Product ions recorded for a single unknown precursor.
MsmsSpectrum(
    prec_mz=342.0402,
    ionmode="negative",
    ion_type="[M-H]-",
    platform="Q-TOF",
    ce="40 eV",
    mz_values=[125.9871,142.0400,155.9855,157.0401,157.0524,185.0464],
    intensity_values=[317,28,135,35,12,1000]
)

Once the [M-H]- adduct is accounted for, M = 342.0402 + 1.0073 = 343.0475 Da.
Of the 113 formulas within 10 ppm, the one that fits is C15H10ClN5O3 (+0.8 ppm, RDBE 13).
Given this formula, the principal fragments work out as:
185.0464 C9H5N4O-, loss of C6H4ClNO2
155.9855 C6H3ClNO2-, loss of C9H6N4O
Fragmentation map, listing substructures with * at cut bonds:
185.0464 *C(=O)Nc1ccc(-c2nnc[nH]2)cc1
155.9855 *c1cc(Cl)cc([N+](=O)[O-])c1
Hence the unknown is O=C(Nc1ccc(-c2nnc[nH]2)cc1)c1cc(Cl)cc([N+](=O)[O-])c1, corresponding to C15H10ClN5O3.
